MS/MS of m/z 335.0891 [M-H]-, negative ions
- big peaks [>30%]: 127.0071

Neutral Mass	336.0965
Formula	C13H16ClF3N4O
Fragments	127.0071 C5H4ClN2-
Smiles	O=C(NCC1CCN(CC(F)(F)F)C1)Nc1cncc(Cl)c1
Instrument	Orbitrap ID-X
Collision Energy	NCE 30
